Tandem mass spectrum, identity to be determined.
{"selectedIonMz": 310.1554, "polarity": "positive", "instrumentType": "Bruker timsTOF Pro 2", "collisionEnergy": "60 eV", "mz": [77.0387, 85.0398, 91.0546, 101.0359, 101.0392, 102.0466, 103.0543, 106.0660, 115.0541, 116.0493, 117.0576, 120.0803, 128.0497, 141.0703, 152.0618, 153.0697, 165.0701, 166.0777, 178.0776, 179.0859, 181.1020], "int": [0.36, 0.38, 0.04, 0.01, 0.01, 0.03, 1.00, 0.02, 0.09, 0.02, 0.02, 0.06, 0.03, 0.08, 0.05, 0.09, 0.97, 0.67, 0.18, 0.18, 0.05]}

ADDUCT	[M+H]+
FORMULA	C18H19N3O2
SMILES	O=C1NCC(C(=O)NCC(c2ccccc2)c2ccccc2)N1
